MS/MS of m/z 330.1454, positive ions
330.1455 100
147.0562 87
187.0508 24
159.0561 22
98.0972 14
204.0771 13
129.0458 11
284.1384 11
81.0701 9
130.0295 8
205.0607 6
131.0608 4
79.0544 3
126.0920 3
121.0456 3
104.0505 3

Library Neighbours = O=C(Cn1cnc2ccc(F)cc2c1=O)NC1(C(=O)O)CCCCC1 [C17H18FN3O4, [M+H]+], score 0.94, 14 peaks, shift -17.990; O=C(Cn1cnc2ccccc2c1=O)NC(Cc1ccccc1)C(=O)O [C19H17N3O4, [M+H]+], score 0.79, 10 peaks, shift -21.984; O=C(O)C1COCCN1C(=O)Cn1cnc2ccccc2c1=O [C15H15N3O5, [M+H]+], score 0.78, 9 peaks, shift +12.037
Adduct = [M+H]+
Neutral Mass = 329.1376
Formula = C17H19N3O4
Precursor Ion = C17H20N3O4+
Fragments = 204.0771 C10H10N3O2+; 187.0508 C10H7N2O2+; 159.0561 C9H7N2O+; 147.0562 C8H7N2O+; 98.0972 C6H12N+
Groups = carboxylic acid; amide; benzene ring; pyrimidine
Smiles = O=C(Cn1cnc2ccccc2c1=O)NC1(C(=O)O)CCCCC1
Instrument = Bruker timsTOF Pro 2
Collision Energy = stepped 20/40/60 eV
Ccs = 179.6
